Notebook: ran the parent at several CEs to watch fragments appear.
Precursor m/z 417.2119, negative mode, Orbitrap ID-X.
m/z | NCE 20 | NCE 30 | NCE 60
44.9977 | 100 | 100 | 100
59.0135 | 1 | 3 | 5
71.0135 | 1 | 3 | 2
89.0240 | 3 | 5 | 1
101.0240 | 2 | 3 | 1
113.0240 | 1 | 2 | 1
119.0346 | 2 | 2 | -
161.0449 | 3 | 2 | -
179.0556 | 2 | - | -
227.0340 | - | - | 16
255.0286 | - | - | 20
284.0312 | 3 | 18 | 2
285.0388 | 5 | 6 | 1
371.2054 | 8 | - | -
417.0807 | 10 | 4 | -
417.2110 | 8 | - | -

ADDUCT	[M+HCOO]-
FRAGMENTS	44.9977 CHO2-
FORMULA	C19H32O7
NP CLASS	Terpenoids > Apocarotenoids
SMILES	CC1(C)CCC(=O)C(C)=C1CCC(C)OC1OC(CO)C(O)C(O)C1O
NAME	Megastigm-5-en-4-one 9-glucoside
REPORTED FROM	Lamium album
